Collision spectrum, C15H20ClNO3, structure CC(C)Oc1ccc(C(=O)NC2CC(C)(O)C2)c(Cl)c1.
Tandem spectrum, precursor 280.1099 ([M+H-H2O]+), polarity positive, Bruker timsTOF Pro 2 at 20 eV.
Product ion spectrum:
197.037(100) C10H10ClO2+
154.990(91) C7H4ClO2+
280.110(16) C15H19ClNO2+
214.063(3) C10H13ClNO2+
Ion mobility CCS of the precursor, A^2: 167.4
